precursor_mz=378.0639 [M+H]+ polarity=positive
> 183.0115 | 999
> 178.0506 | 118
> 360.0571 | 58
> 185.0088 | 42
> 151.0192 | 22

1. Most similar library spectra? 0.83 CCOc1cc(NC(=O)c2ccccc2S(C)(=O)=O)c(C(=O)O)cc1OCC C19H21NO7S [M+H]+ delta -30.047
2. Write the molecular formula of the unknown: C17H15NO7S
3. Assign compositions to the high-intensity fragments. 360.0571 C17H14NO6S+, 183.0115 C8H7O3S+, 178.0506 C9H8NO3+
4. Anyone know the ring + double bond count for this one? 11
5. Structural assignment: CS(=O)(=O)c1ccccc1C(=O)Nc1cc2c(cc1C(=O)O)OCCO2
6. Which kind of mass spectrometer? Bruker timsTOF Pro 2
7. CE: 40 eV
8. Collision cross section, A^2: 180.4
